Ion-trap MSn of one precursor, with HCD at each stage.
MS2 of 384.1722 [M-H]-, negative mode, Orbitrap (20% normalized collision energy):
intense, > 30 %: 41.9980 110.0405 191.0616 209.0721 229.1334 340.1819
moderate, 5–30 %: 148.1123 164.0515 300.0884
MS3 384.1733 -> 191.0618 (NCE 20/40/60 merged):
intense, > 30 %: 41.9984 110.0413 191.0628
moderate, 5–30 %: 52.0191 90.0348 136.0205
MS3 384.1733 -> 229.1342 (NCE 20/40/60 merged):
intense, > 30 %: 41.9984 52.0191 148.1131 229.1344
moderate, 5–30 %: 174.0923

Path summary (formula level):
C21H23FN3O3- -(C7H6FNO2)-> C14H17N2O-
FORMULA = C21H24FN3O3
SMILES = CC(C)(C)c1ccc(NC(=O)NCC2CN(c3ccc(F)cc3)C(=O)O2)cc1
